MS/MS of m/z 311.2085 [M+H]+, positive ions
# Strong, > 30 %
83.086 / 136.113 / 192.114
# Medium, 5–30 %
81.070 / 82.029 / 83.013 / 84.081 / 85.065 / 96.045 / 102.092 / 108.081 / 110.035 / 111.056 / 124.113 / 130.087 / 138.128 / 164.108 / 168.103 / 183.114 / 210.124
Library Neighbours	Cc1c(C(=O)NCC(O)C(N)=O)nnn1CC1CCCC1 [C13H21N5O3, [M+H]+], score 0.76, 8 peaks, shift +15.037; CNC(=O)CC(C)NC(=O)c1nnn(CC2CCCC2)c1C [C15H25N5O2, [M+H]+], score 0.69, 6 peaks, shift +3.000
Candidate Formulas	C12H27FN4O4 (-1.3 ppm), C15H26N4O3 (+2.4 ppm), C13H31N2O4P (-3.0 ppm), C13H23FN8 (-5.6 ppm), C15H26F4N2 (-6.4 ppm); 13 CHNOPSFCl formulas within 10 ppm
Formula	C15H26N4O3
Smiles	Cc1c(C(=O)NCC(C)(CO)CO)nnn1CC1CCCC1
Instrument	Bruker timsTOF Pro 2
Collision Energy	40 eV
Ccs	180.6
